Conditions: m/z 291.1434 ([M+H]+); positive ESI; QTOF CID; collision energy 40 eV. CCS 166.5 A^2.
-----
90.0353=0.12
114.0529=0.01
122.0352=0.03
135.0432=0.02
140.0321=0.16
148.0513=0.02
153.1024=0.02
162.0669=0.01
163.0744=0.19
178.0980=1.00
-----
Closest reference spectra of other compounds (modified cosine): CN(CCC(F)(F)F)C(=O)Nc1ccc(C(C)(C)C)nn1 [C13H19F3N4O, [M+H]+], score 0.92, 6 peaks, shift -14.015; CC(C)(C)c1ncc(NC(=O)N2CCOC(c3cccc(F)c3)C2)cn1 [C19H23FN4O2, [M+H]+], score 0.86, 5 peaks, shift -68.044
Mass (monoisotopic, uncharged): 290.1354
Formula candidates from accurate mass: C12H17F3N4O (+2.3 ppm), C10H14N10O (+3.2 ppm), C14H26O2S2 (-4.5 ppm), C9H18N6O5 (+7.8 ppm); 20 CHNOPSFCl formulas within 10 ppm
What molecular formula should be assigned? C12H17F3N4O
2D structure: N(C(=O)N(C)CC(F)(F)F)c1ccc(C(C)(C)C)nn1
